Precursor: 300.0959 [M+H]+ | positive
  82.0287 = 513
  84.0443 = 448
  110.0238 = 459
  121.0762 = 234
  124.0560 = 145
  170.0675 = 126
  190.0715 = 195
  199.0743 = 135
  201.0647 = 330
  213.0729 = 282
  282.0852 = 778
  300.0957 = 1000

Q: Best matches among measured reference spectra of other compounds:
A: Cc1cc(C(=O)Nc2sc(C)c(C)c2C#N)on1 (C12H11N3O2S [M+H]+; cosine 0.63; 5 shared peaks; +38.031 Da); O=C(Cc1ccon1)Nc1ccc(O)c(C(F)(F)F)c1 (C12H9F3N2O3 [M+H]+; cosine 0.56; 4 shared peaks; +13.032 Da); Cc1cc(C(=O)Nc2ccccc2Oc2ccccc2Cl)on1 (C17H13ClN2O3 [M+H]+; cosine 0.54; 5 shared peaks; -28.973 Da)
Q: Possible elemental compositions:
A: C13H12F3N3O2 (+1.5 ppm), C10H13F4N3O3 (-2.3 ppm), C15H13N3O4 (-6.6 ppm); 39 CHNOPSFCl formulas within 10 ppm
Q: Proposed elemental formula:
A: C13H12F3N3O2
Q: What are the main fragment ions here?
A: 282.0852 C13H11F3N3O+, 201.0647 C11H9N2O2+, 190.0715 C8H9F3N2+, 121.0762 C7H9N2+, 110.0238 C5H4NO2+, 84.0443 C4H6NO+, 82.0287 C4H4NO+
Q: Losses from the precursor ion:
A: H2O (water) to 282.0852
Q: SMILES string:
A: O=C(Nc1ccccc1NCC(F)(F)F)c1cc(C)no1
Q: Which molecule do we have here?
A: 3-methyl-N-{2-[(2,2,2-trifluoroethyl)amino]phenyl}-1,2-oxazole-5-carboxamide
Q: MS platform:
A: Bruker timsTOF Pro 2
Q: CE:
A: 20/40/60 eV combined
Q: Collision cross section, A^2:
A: 162.0
